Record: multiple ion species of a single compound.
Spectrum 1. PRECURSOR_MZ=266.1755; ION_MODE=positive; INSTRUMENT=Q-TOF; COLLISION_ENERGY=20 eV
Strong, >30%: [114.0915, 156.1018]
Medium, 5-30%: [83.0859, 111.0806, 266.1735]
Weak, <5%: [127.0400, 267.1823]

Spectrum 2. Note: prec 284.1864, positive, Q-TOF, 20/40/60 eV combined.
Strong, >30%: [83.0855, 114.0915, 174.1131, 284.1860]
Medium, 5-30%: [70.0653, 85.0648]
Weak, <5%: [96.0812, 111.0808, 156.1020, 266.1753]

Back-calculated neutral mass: 283.1788 from 266.1755 as [M+H-H2O]+; 283.1791 from 284.1864 as [M+H]+.
Formula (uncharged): C15H25NO4. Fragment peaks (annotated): from the [M+H-H2O]+ precursor, 156.1018 C8H14NO2+; 127.0400 C6H7O3+; 114.0915 C6H12NO+; 111.0806 C7H11O+; 83.0859 C6H11+. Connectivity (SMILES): C1CCCC(C(=O)N(CCC(=O)O)CC2CCCO2)C1.
